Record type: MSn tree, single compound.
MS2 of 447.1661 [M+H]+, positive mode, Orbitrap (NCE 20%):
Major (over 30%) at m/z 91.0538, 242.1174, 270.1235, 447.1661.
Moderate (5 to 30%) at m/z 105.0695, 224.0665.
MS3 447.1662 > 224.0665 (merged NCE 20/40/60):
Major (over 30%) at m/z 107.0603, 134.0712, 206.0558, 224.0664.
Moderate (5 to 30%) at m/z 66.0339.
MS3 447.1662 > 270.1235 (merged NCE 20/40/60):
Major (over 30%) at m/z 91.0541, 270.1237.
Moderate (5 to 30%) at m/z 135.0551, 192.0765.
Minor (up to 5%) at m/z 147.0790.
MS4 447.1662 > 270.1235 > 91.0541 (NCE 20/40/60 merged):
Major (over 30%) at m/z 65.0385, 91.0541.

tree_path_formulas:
C24H23N4O5+ -(C9H7NO3)-> C15H16N3O2+ -(C8H9N3O2)-> C7H7+
FORMULA: C24H22N4O5
SMILES: Cn1c(=O)c2cc(C(=O)Nc3ccc4c(c3)OCCO4)n(Cc3ccccc3)c2n(C)c1=O
